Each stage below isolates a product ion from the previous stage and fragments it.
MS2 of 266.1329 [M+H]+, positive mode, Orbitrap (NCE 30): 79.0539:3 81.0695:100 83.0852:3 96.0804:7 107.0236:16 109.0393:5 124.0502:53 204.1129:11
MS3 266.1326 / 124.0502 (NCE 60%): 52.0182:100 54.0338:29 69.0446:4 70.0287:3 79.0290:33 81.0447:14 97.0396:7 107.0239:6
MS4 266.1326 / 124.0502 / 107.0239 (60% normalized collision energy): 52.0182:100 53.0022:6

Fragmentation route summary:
C13H20N3OS+, minus C8H14S gives C5H6N3O+, minus H3N gives C5H3N2O+
1. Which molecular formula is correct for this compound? C13H19N3OS
2. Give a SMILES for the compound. CCSC1CCCC(NC(=O)c2cncnc2)C1
